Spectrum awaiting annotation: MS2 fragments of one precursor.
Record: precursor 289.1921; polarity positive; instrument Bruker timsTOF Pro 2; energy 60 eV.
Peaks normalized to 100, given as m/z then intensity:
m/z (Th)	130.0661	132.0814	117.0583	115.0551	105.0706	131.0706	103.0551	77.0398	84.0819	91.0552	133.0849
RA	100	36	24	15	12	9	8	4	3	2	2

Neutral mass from [M+H]+: 289.1921 - 1.0073 = 288.1848 Da.
We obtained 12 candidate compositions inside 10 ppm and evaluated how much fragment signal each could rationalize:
C10H24N8S +1.2 ppm, 7%
C17H24N2O2 +3.6 ppm, 91%
C12H22F2N6 -8.9 ppm, 18%
C10H21FN8O +9.0 ppm, 18%
Top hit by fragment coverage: C17H24N2O2 [+3.6 ppm, RDBE 7]
How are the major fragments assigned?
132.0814 C9H10N+, loss of C8H15NO2
130.0661 C9H8N+, loss of C8H17NO2
117.0583 C8H7N+, loss of C9H18NO2
115.0551 C9H7+, loss of C8H18N2O2
105.0706 C8H9+, loss of C9H16N2O2
103.0551 C8H7+, loss of C9H18N2O2
77.0398 C6H5+, loss of C11H20N2O2; phenyl
Putative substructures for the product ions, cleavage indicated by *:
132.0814 *C1Cc2ccccc2CN1
130.0661 *C1Cc2ccccc2CN1
117.0583 *Cc1ccccc1CN*
105.0706 *Cc1ccccc1C*
Annotation: CCOCC1CCN(C(=O)C2Cc3ccccc3CN2)C1, C17H24N2O2
